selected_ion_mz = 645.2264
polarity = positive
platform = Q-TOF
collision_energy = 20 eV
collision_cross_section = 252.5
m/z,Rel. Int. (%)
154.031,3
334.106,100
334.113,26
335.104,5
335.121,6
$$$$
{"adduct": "[2M+Na]+", "formula": "C15H21NO4S", "rdbe": "6", "smiles": "CCc1ccc(CS(=O)(=O)N(CC(=O)O)C2CCC2)cc1"}
